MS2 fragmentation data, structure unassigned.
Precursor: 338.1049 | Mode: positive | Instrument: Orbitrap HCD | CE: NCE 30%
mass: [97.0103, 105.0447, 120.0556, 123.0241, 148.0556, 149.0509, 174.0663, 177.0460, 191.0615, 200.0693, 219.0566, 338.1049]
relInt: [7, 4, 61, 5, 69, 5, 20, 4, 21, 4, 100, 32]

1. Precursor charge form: [M+H]+
2. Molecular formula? C17H12FN5O2
3. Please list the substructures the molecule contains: benzene ring; pyridine; aryl fluoride
4. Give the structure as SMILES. Fc1ccccc1-c1nnc(CCc2nc(-c3ccccn3)no2)o1
